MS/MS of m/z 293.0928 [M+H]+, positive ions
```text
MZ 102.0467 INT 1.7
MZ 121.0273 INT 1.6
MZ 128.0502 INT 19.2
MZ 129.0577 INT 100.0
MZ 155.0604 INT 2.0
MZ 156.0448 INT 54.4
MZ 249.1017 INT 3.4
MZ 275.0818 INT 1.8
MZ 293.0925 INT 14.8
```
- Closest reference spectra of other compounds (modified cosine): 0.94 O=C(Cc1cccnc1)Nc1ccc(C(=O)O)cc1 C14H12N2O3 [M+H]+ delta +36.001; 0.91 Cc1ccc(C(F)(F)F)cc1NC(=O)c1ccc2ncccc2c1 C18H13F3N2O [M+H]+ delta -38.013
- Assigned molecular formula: C17H12N2O3
- Major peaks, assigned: 156.0448 C10H6NO+; 129.0577 C9H7N+; 128.0502 C9H6N+
- Compound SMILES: O=C(O)c1ccc(NC(=O)c2ccc3ncccc3c2)cc1
- Annotated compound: 4-(quinoline-6-amido)benzoic acid
- Instrument: Bruker timsTOF Pro 2
- Which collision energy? 40 eV
- Collision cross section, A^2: 177.3
